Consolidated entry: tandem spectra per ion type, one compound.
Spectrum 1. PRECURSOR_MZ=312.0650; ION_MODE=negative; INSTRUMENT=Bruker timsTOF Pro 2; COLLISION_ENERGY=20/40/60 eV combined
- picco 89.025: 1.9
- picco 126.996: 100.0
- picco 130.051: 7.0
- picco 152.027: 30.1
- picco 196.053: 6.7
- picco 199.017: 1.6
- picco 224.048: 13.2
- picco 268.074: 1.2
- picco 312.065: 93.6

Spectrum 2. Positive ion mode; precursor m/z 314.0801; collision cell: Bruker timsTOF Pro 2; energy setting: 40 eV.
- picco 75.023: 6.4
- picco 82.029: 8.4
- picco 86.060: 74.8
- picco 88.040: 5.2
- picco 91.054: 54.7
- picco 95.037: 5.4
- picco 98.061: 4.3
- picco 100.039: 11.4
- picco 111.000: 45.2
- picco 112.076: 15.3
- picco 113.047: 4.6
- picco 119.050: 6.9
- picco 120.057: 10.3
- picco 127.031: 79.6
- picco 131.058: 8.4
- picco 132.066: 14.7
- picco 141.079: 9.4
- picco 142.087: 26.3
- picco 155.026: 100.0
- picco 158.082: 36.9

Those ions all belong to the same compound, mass 313.0723 from 312.0650 as [M-H]-; 313.0728 from 314.0801 as [M+H]+.
Q: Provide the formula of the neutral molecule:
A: C14H16ClNO5
Q: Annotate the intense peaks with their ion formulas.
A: from the [M+H]+ precursor, 155.026 C8H8ClO+, 127.031 C7H8Cl+, 111.000 C6H4Cl+, 91.054 C7H7+, 86.060 C4H8NO+
Q: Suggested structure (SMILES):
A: CC(Oc1ccc(Cl)cc1)C(=O)N1CCOC(C(=O)O)C1
